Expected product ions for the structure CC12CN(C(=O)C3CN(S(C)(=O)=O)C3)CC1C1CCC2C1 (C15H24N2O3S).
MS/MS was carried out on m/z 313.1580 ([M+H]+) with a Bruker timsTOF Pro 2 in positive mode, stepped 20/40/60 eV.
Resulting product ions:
77.0391	3% [C6H5+]
79.0545	4% [C6H7+]
91.0548	4% [C7H7+]
93.0705	9% [C7H9+]
107.0862	6% [C8H11+]
135.1173	6% [C10H15+]
150.1285	5% [C10H16N+]
152.1440	5% [C10H18N+]
164.1443	23% [C11H18N+]
178.1237	19% [C11H16NO+]
206.1548	33% [C13H20NO+]
313.1588	100% [C15H25N2O3S+]
Collision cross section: 170.7
